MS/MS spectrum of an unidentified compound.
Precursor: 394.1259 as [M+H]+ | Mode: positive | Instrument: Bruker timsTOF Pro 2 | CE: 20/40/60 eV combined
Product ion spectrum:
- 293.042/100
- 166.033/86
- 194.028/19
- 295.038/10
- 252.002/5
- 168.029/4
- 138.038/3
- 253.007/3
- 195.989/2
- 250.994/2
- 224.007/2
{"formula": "C18H23N3O3S2", "groups": "amide, thioether, thiophene, pyrimidine", "smiles": "C=CCn1c(SCC(=O)NCC2CCCO2)nc2sc(C)c(C)c2c1=O"}
